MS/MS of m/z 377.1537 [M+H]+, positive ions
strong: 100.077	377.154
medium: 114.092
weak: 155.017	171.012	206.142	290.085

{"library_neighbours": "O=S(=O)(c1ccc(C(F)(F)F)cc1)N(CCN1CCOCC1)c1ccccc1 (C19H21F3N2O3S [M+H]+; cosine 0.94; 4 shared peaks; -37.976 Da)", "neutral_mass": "376.1457", "formula": "C19H24N2O4S", "neutral_losses": "C4H9NO (morpholine) to 290.085", "groups": "methoxy; tertiary amine; aniline nitrogen; sulfonamide; benzene ring; morpholine", "smiles": "c1cccc(N(CCN2CCOCC2)S(=O)(=O)c2ccc(OC)cc2)c1", "instrument": "Bruker timsTOF Pro 2", "collision_energy": "20/40/60 eV combined", "ccs": "184.6"}
